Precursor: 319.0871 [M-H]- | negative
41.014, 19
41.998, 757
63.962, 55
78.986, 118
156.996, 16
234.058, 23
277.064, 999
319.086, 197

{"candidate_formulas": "C14H16N4O3S (+0.2 ppm), C12H10F2N8O (-0.6 ppm), C9H19F3N4OS2 (-2.7 ppm), C11H14F6N2O2 (-4.9 ppm); 38 CHNOPSFCl formulas within 5 ppm", "formula": "C14H16N4O3S", "precursor_ion": "C14H15N4O3S-", "fragments": "78.986 CH3O2S-, 63.962 O2S-, 41.998 CNO-", "class": "Pyrroles / Substituted pyrroles", "smiles": "Cc1cc(-n2cccc2)c(S(C)(=O)=O)cc1C(=O)N=C(N)N", "name": "Eniporide", "instrument": "Orbitrap ID-X, MSn scans merged into one pseudo-MS2", "collision_energy": "merged NCE 20/30/40/60"}
